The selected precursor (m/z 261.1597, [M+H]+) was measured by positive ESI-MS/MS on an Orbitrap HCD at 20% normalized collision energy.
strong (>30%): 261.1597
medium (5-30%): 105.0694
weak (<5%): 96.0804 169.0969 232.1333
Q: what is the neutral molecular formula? C15H20N2O2. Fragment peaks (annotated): 105.0694 C8H9+. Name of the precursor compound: fenspiride. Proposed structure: O=C1NCC2(CCN(CCc3ccccc3)CC2)O1.
